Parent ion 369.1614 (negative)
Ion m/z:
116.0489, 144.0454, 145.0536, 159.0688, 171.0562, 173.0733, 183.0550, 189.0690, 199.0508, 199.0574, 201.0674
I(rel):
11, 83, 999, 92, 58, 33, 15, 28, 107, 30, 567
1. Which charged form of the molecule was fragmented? [M-H]-
2. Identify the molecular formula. C24H22N2O2
3. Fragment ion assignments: 201.0674 C11H9N2O2-; 171.0562 C10H7N2O-; 159.0688 C10H9NO-; 145.0536 C9H7NO-; 144.0454 C9H6NO-
4. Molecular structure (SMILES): c1ccccc1C(CNC(=O)c1ccc2c(c1)CCC(=O)N2)c1ccccc1
5. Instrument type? Bruker timsTOF Pro 2
6. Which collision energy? 60 eV
7. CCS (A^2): 205.3
